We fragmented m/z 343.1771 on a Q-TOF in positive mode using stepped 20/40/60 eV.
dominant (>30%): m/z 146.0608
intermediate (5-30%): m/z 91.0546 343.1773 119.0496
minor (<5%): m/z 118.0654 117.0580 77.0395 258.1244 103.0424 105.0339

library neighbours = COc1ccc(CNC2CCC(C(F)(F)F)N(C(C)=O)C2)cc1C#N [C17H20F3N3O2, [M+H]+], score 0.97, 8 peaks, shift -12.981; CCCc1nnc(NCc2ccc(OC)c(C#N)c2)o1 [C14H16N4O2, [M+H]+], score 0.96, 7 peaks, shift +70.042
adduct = [M+H]+
neutral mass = 342.1692
formula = C18H22N4O3
fragments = 146.0608 C9H8NO+, 119.0496 C8H7O+, 91.0546 C7H7+
diagnostic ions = 91.0546 = benzyl/tropylium, 77.0395 = phenyl
smiles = CCn1cc(OC2COCC2NCc2ccc(OC)c(C#N)c2)cn1
